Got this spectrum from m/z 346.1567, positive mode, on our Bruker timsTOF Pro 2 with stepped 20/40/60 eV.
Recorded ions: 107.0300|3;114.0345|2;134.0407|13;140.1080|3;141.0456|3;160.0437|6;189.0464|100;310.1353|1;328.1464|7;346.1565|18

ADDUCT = [M+H]+
PRECURSOR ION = C18H21FN3O3+
NEUTRAL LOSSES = H2O (water) to 328.1464
FORMULA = C18H20FN3O3
SMILES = O=C(O)CCC1CCCCN1C(=O)c1ccn(-c2cccc(F)c2)n1
